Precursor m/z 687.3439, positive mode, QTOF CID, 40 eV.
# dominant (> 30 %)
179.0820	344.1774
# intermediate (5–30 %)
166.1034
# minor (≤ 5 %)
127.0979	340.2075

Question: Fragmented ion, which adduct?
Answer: [2M+H]+
Question: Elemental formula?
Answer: C19H22FN3O2
Question: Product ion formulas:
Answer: 344.1774 C19H23FN3O2+; 179.0820 C9H11N2O2+
Question: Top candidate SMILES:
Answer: Cc1nc(C(C)C)[nH]c(=O)c1C(=O)N1CCC(c2ccc(F)cc2)C1
Question: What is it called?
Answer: 5-[3-(4-fluorophenyl)pyrrolidine-1-carbonyl]-6-methyl-2-(propan-2-yl)-3,4-dihydropyrimidin-4-one
